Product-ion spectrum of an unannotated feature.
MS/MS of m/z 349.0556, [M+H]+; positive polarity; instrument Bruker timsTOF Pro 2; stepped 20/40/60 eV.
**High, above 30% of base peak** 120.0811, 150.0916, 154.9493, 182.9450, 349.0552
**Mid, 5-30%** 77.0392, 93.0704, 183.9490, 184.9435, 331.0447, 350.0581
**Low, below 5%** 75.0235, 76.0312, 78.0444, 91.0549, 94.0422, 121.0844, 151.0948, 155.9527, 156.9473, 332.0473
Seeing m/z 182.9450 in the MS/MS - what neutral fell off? C9H14N2O. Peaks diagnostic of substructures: 77.0392 = phenyl. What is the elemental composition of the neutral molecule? C16H17BrN2O2. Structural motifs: amide; methoxy; benzene ring; pyridine; aryl bromide. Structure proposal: COc1c(C)cnc(CNC(=O)c2ccccc2Br)c1C.
